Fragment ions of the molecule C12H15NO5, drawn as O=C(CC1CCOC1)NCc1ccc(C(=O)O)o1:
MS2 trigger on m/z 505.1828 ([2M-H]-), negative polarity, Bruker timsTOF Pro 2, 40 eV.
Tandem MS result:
**Large (above 30% of base peak)** 96.046 208.098 252.088
**Medium (5-30%)** 128.072
